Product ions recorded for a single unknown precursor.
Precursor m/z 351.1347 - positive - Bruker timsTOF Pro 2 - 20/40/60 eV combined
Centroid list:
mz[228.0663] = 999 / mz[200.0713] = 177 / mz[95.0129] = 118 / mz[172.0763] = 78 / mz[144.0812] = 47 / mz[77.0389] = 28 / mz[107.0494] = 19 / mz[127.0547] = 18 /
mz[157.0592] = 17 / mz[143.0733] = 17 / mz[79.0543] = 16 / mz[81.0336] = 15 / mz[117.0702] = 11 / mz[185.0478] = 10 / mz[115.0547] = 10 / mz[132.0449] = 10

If [M+H]+ is correct, the neutral compound is 351.1347 - 1.0073 = 350.1274 Da.
Even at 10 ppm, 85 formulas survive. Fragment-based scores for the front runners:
C13H18N8O2S +0.2 ppm, 100%
C17H19FN2O5 -1.1 ppm, 100%
C11H20FN6O4P +1.9 ppm, 100%
C20H18N2O4 +2.2 ppm, 100%
C15H19ClN6O2 +4.6 ppm, 100%
Coverage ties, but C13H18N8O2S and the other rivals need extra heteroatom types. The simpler C20H18N2O4 is right (+2.2 ppm; RDBE 13).
Fragment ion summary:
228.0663 C13H10NO3+, loss of C7H9NO
200.0713 C12H10NO2+, loss of C8H9NO2
172.0763 C11H10NO+, loss of C9H9NO3
144.0812 C10H10N+, loss of C10H9NO4
95.0129 C5H3O2+, loss of C15H16N2O2
Putative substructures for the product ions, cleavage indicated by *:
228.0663 *C(=O)c1ccc(C)c(NC(=O)c2ccco2)c1
200.0713 *c1ccc(C)c(NC(=O)c2ccco2)c1
95.0129 *C(=O)c1ccco1
Everything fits Cc1ccc(NC(=O)c2ccc(C)c(NC(=O)c3ccco3)c2)c(O)c1, a C20H18N2O4 molecule.
